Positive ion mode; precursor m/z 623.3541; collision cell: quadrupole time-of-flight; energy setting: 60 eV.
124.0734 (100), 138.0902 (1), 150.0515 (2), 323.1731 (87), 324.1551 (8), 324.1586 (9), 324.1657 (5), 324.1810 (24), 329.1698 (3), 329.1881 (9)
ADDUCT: [2M+Na]+
FORMULA: C18H24N2O2
PRECURSOR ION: C36H48N4NaO4+
FRAGMENTS: 323.1731 C18H24N2NaO2+, 124.0734 C5H11NNaO+
SMILES: O=C(NCC1CC12CCc1ccccc12)N1CCCC1CO
